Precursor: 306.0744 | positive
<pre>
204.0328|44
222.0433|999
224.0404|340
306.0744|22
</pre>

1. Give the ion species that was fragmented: [M+H]+
2. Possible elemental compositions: C11H8FN7O3 (-0.5 ppm), C8H17FNO8P (-1.5 ppm), C12H16ClNO6 (+1.7 ppm), C13H12ClN5O2 (-2.7 ppm), C11H11N7O2S (-7.8 ppm); 60 CHNOPSFCl formulas within 10 ppm
3. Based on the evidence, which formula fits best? C13H12ClN5O2
4. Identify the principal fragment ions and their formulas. 222.0433 C10H9ClN3O+, 204.0328 C10H7ClN3+
5. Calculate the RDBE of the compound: 10
6. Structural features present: alcohol; nitrile; pyridine; pyrrolidine; aryl chloride
7. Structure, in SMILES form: Cc1noc(C2CC(O)CN2c2ccc(Cl)c(C#N)n2)n1
8. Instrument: Bruker timsTOF Pro 2
9. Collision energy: 20 eV
10. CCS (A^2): 164.8
